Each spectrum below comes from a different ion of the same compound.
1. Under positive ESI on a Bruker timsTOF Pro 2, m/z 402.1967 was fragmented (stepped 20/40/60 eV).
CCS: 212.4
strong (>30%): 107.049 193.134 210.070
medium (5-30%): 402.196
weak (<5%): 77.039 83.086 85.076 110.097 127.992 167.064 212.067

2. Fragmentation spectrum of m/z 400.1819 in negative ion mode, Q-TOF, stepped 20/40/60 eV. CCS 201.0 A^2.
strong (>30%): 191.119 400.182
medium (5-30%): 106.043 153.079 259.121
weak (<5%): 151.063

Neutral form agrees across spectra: 401.1894 from 402.1967 as [M+H]+; 401.1892 from 400.1819 as [M-H]-.
Formula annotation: C20H27N5O2S. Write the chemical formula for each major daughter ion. from the [M-H]- precursor, 191.119 C11H15N2O-. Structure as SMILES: O=C(Nc1nnc(C2CCCCC2)s1)N1CCN(Cc2cccc(O)c2)CC1.
